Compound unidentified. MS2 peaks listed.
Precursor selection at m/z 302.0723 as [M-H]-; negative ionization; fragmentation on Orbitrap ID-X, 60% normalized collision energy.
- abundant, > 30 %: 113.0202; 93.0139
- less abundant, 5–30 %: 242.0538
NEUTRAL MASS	303.0795
PRECURSOR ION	C13H9F5N3-
FRAGMENTS	242.0538 C13H6F2N3-; 113.0202 C6H3F2-; 93.0139 C6H2F-
FORMULA	C13H10F5N3
RDBE	8
GROUPS	aniline nitrogen, benzene ring, pyrimidine, trifluoromethyl, aryl fluoride
SMILES	Cc1nc(NCc2c(F)cccc2F)cc(C(F)(F)F)n1
